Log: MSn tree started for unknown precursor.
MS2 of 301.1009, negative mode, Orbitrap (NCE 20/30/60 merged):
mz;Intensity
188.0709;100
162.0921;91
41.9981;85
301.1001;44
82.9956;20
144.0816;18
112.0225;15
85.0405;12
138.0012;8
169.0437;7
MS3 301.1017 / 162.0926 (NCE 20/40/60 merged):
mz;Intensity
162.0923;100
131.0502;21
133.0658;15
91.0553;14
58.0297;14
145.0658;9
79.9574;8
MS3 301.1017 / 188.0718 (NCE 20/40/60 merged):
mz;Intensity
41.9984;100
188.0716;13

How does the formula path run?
C16H17N2O2S-, minus C6H5NOS gives C10H12NO-
C16H17N2O2S-, minus C5H7NS gives C11H10NO2-
Name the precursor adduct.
[M-H]-
Empirical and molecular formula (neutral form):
C16H18N2O2S
Write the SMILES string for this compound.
O=C(NCc1cccs1)NCC1(O)CCc2ccccc21
